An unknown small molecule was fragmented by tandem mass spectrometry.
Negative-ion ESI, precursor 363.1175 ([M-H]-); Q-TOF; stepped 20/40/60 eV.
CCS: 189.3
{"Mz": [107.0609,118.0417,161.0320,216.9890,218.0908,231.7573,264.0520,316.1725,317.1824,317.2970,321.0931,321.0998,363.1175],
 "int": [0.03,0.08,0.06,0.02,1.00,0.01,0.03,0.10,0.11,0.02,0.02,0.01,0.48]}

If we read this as [M-H]-, the neutral should be 363.1175 + 1.0073 = 364.1248 Da.
Formula: C16H15F3N6O, -3.2 ppm, RDBE 11 (one of 115 candidates at 10 ppm).
So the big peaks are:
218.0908 C9H11F3N3-, loss of C7H3N3O
161.0320 C6H4F3N2-, loss of C10H10N4O
Matched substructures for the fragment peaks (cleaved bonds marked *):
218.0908 *N1CCCC(c2cc(C(F)(F)F)[nH]n2)C1
Confirmed: O=C(c1cnn2cccnc12)N1CCCC(c2cc(C(F)(F)F)[nH]n2)C1 (C16H15F3N6O).
